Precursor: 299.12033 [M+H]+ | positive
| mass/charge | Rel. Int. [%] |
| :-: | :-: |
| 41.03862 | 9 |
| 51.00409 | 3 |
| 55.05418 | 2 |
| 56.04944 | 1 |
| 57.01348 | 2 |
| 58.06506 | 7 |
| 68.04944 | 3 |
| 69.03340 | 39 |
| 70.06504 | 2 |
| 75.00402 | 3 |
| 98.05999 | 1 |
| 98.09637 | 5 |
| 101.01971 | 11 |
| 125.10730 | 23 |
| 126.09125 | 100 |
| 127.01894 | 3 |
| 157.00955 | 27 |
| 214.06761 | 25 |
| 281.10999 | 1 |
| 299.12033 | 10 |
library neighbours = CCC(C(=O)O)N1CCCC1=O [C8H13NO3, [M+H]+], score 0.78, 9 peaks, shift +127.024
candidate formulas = C14H16F2N2O3 (+0.5 ppm), C7H16F2N8OS (-1.8 ppm), C9H14N8O4 (-2.5 ppm), C18H19O2P (+2.6 ppm), C11H17F3N2O4 (-3.3 ppm); 20 CHNOPSFCl formulas within 5 ppm
formula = C14H16F2N2O3
rdbe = 7
name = 2,6-difluoro-3-hydroxy-N-[1-(2-oxopyrrolidin-1-yl)propan-2-yl]benzamide
smiles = CC(CN1CCCC1=O)NC(=O)c1c(F)ccc(O)c1F
instrument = Orbitrap ID-X, MSn scans merged into one pseudo-MS2
collision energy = NCE 20/30/40/60 merged
